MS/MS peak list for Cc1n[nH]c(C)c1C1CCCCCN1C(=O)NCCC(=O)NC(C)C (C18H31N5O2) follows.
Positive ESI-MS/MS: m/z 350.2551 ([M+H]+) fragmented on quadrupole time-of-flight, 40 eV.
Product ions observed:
mz,intensity,formula
98.097,100,C6H12N+
109.077,6,C6H9N2+
114.092,6,C6H12NO+
115.051,13,C4H7N2O2+
131.118,3,C6H15N2O+
157.098,33,C7H13N2O2+
194.166,2,C11H20N3+
220.145,10,C12H18N3O+
Collision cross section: 189.6
